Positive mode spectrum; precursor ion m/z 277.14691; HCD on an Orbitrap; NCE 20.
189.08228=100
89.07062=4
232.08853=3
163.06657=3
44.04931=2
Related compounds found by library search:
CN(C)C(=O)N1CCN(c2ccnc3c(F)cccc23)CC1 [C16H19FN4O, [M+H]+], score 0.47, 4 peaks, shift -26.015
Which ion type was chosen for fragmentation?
[M+H]+
Candidate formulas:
C11H18F2N4O2 (-0.5 ppm), C12H22FN2O2P (-2.4 ppm), C6H19ClF2N8 (+2.6 ppm), C14H17FN4O (+3.6 ppm), C8H19F3N4O3 (-4.7 ppm); 9 CHNOPSFCl formulas within 5 ppm
Molecular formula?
C14H17FN4O
Structure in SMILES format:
CCNC(=O)NC(C)c1ccc(-n2cccn2)c(F)c1
